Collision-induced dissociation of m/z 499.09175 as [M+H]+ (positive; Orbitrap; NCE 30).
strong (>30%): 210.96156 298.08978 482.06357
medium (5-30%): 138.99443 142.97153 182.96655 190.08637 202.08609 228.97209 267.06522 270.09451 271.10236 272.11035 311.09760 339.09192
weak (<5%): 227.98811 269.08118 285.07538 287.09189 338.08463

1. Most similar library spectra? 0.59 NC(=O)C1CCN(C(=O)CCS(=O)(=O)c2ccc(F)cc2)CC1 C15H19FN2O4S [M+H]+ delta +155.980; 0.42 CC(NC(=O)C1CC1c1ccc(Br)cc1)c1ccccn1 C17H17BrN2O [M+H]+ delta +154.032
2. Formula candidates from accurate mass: C25H23ClN2O3S2 (+1.2 ppm), C17H33Cl2O6PS2 (+2.3 ppm), C15H21ClF6N6S2 (-3.4 ppm), C10H21ClF6N8O2S2 (+4.6 ppm), C18H17F3N8O2S2 (-4.7 ppm); 281 CHNOPSFCl formulas within 5 ppm
3. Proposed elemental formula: C25H23ClN2O3S2
4. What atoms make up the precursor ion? C25H24ClN2O3S2+
5. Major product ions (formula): 482.06357 C25H21ClNO3S2+; 298.08978 C17H16NO2S+; 210.96156 C9H4ClO2S+; 202.08609 C12H12NO2+; 142.97153 C6H4ClS+
6. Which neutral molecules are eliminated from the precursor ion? H3N (ammonia) to 482.06357
7. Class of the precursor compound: Morpholines
8. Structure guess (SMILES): c1ccc(SC2=C(O)CC(c3ccc(N4CCOCC4)cc3)(c3ccsc3)NC2=O)c(Cl)c1
9. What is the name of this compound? GNE-140
